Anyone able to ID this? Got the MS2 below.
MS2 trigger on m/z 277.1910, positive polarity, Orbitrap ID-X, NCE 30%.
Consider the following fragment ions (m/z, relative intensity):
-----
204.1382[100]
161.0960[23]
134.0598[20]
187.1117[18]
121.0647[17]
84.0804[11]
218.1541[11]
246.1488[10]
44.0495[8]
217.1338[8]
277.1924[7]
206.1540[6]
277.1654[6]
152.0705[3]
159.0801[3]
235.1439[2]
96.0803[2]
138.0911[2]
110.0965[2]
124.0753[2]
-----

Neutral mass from [M+H]+: 277.1910 - 1.0073 = 276.1837 Da.
5 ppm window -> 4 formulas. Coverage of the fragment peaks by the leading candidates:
C16H24N2O2 -0.2 ppm, 99%
C9H24N8S -2.7 ppm, 13%
C11H25ClN6 +2.9 ppm, 67%
C13H25FN2O3 -4.3 ppm, 9%
m/z 138.0911 fits C16H24N2O2 (as C8H12NO+) and rules out C11H25ClN6.
Record: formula C16H24N2O2; mass accuracy -0.2 ppm; RDBE 6; chosen by fragment support.
Peak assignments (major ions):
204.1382 C13H18NO+, loss of C3H7NO
187.1117 C13H15O+, loss of C3H10N2O
161.0960 C11H13O+, loss of C5H12N2O
134.0598 C8H8NO+, loss of C8H17NO
121.0647 C8H9O+, loss of C8H16N2O
Annotated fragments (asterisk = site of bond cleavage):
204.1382 *C1CCCN(C)C1c1ccc(OC)cc1
121.0647 *C(*)c1ccc(OC)cc1
Spectrum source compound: COc1ccc(C2C(CNC(C)=O)CCCN2C)cc1, C16H24N2O2.
